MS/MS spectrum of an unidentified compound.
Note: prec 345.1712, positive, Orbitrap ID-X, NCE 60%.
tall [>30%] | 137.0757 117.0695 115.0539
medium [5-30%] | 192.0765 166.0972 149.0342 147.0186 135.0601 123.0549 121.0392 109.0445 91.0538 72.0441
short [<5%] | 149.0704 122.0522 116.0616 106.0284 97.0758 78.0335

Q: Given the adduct [M+H]+, what is the neutral mass? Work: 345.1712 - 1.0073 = 344.1639 Da.
Candidates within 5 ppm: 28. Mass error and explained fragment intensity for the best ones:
C11H18F2N10O +1.8 ppm, 90%
C18H21FN4O2 -2.7 ppm, 100%
C11H21FN10S -4.7 ppm, 77%
m/z 149.0342 fits C18H21FN4O2 (as C7H5N2O2+) and rules out C11H18F2N10O.
C18H21FN4O2 accounts for the largest share of fragment intensity and is selected (-2.7 ppm, RDBE 10).
Main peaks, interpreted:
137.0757 C9H10F+, loss of C9H12N4O2
121.0392 C6H5N2O+, loss of C12H17FN2O
117.0695 C9H9+, loss of C9H13FN4O2
115.0539 C9H7+, loss of C9H15FN4O2
91.0538 C7H7+, loss of C11H15FN4O2; benzyl/tropylium
Bond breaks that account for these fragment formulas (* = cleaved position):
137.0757 *C(C)c1ccc(F)cc1C
117.0695 *c1ccc(C(*)C)c(C)c1
115.0539 *c1ccc(C(*)C)c(C)c1
91.0538 *c1ccc(*)c(C)c1
The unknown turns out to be 6-({[(1R)-1-(4-fluoro-2-methylphenyl)ethyl]carbamoyl}amino)-N,N-dimethylpyridine-3-carboxamide; its formula is C18H21FN4O2 and its SMILES is Cc1cc(F)ccc1C(C)NC(=O)Nc1ccc(C(=O)N(C)C)cn1.
Remember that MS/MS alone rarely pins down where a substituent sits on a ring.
